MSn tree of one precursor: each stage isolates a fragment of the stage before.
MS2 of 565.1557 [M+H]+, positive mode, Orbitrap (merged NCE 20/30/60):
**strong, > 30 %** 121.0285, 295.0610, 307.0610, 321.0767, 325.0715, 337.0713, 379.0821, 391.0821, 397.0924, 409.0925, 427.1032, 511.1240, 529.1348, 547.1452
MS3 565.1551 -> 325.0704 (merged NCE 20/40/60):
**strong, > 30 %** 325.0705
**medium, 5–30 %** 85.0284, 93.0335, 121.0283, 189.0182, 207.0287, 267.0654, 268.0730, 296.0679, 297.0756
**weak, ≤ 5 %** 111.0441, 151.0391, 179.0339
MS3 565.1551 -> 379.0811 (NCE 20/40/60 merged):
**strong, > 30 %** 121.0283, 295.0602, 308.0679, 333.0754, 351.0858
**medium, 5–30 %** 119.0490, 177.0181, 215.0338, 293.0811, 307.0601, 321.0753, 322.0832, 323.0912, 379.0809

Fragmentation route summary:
C26H29O14+ -(C8H16O8)-> C18H13O6+
C26H29O14+ -(C5H14O7)-> C21H15O7+
Predicted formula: C26H28O14. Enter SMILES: O=c1cc(-c2ccc(O)cc2)oc2c(C3OC(CO)C(O)C(O)C3O)c(O)c(C3OCC(O)C(O)C3O)c(O)c12. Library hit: Corymboside.
